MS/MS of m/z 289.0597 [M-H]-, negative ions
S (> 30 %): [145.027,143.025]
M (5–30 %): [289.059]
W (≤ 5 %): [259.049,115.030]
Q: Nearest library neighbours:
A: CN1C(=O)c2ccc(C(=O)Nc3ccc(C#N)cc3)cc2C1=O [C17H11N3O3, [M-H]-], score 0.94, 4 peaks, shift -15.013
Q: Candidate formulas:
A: C11H15ClN2O5 (+0.1 ppm), C15H9F3N2O (+1.0 ppm), C14H20Cl2S (+2.4 ppm), C9H20ClO6P (-5.6 ppm), C10H20Cl2O5 (-6.2 ppm); 54 CHNOPSFCl formulas within 10 ppm
Q: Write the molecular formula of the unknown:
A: C15H9F3N2O
Q: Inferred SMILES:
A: N#Cc1cccc(NC(=O)c2ccc(C(F)(F)F)cc2)c1
Q: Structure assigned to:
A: N-(3-cyanophenyl)-4-(trifluoromethyl)benzamide
Q: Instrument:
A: Bruker timsTOF Pro 2
Q: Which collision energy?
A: 40 eV
Q: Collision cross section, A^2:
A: 160.4
